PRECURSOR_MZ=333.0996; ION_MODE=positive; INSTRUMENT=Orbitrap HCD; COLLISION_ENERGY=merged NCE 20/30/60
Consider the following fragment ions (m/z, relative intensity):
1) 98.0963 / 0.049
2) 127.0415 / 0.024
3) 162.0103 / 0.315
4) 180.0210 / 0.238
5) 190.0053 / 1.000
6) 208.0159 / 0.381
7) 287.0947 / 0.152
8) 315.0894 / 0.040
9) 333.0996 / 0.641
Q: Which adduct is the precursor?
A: [M+H]+
Q: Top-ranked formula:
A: C17H17ClN2O3
Q: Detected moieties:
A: carboxylic acid, amide, benzene ring, pyridine, piperidine, aryl chloride
Q: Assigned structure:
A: c12ncccc1c(Cl)ccc2C(=O)N1CCCC(C)(C(=O)O)C1
